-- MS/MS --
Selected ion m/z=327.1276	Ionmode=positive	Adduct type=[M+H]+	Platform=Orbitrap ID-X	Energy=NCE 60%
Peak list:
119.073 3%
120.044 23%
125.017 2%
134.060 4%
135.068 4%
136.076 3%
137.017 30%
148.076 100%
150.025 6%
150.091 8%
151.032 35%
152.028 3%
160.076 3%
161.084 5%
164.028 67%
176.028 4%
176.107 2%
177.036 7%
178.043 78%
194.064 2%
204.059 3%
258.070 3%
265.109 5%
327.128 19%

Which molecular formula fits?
C17H18N4OS
Deduced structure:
COc1cccc(N2CCN(c3nc4cnccc4s3)CC2)c1
